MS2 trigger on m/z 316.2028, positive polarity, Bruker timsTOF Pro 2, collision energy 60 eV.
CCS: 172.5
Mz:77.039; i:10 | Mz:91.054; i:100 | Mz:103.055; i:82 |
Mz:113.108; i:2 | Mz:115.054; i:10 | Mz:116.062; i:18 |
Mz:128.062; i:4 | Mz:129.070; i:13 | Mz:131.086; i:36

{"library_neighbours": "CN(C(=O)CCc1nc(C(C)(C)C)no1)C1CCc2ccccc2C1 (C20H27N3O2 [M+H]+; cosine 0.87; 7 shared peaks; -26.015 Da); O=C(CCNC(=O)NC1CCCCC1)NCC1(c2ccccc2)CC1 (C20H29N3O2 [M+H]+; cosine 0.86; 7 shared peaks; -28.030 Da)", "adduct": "[M+H]+", "formula": "C18H25N3O2", "fragments": "131.086 C10H11+; 129.070 C10H9+; 116.062 C9H8+; 103.055 C8H7+; 91.054 C7H7+", "diagnostic_ions": "77.039 = phenyl", "smiles": "NC(=O)CN1CCCN(C(=O)C2(c3ccccc3)CCC2)CC1"}
